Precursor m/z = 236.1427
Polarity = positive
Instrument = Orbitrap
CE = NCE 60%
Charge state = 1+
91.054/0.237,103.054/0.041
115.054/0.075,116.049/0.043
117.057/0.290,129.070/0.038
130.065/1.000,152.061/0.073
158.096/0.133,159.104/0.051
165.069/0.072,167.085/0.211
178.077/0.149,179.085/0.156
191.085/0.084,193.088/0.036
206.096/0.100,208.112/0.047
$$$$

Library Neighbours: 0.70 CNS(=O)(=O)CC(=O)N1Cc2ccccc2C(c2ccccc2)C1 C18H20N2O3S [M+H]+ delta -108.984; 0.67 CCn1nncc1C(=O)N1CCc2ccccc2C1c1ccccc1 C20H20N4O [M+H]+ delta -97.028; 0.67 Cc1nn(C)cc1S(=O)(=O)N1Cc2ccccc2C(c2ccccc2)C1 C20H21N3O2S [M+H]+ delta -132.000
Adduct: [M+H-H2O]+
Candidate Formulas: C7H17F2N7O (-1.1 ppm), C12H19F4N (+2.5 ppm), C17H19NO (-2.7 ppm); 6 CHNOPSFCl formulas within 5 ppm
Formula: C17H19NO
Fragments: 206.096 C15H12N+, 179.085 C14H11+, 178.077 C14H10+, 167.085 C13H11+, 158.096 C11H12N+, 130.065 C9H8N+, 117.057 C8H7N+, 91.054 C7H7+
Smiles: OC(c1ccccc1)(c1ccccc1)C1CCCN1
